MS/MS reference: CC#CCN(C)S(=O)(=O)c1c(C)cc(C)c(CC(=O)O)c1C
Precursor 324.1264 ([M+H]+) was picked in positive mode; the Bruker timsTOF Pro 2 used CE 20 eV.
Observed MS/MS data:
MZ	height %	Annotation
82.066	6	C5H8N+
131.086	5	C10H11+
135.081	8	C9H11O+
149.097	12	C10H13O+
159.081	10	C11H11O+
177.092	100	C11H13O2+
179.053	2	C10H11OS+
185.133	6
191.107	3
205.098	8
241.054	6	C11H13O4S+
324.127	6	C16H22NO4S+
